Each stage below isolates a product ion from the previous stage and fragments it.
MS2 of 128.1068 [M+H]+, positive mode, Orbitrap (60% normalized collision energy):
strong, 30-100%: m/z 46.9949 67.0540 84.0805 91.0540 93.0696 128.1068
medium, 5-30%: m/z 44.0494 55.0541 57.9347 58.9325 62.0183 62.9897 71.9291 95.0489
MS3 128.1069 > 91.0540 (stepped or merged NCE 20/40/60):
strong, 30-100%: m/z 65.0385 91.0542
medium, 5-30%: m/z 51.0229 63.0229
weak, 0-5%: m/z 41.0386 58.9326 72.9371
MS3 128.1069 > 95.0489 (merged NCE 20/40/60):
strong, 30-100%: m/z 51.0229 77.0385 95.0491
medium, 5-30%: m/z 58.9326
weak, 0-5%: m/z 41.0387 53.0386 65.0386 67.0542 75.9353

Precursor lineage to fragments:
C7H14NO+ -(H7NO)-> C7H7+
C7H14NO+ -(CH7N)-> C6H7O+
{"formula": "C7H13NO", "class": "Tropane alkaloids", "smiles": "OC1CC2CCC(C1)N2", "name": "Nortropine"}
